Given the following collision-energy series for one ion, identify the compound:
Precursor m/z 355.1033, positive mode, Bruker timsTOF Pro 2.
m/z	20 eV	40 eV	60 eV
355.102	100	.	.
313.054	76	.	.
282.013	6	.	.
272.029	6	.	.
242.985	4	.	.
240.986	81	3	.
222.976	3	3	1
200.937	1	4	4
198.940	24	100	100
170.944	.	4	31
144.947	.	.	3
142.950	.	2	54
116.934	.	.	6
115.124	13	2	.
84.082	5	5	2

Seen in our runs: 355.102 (C16H24BrN2O2+) tops the low-energy scan, 198.940 (C7H4BrO2+) tops the high-energy scan.
adduct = [M+H]+
fragments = 313.054 C13H18BrN2O2+; 240.986 C10H10BrO2+; 198.940 C7H4BrO2+; 170.944 C6H4BrO+; 142.950 C5H4Br+; 115.124 C6H15N2+
formula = C16H23BrN2O2
smiles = CNC1CCN(C(=O)c2ccc(Br)cc2OC(C)C)CC1
